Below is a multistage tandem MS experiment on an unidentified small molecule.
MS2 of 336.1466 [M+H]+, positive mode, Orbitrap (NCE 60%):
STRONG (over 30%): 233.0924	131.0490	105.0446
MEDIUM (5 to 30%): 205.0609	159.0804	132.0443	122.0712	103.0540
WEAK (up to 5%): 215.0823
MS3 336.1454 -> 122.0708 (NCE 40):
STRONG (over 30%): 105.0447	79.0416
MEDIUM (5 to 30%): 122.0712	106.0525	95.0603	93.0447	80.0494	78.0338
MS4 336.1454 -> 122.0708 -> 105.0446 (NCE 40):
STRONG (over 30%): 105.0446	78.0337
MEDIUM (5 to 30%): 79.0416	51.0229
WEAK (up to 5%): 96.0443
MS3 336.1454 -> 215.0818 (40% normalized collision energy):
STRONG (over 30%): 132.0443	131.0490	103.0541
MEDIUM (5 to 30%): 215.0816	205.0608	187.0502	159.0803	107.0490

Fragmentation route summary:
C18H18N5O2+ -(C12H10N2O2)-> C6H8N3+ -(H3N)-> C6H5N2+
C18H18N5O2+ -(C6H7N3)-> C12H11N2O2+
Question: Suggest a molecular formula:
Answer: C18H17N5O2
Question: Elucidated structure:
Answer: c1ccc(-c2cc(C(=O)NN=Cc3cccnc3)[nH]n2)cc1OCC
Question: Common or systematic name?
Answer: 3-(3-ethoxyphenyl)-N'-(3-pyridinylmethylene)-1H-pyrazole-5-carbohydrazide
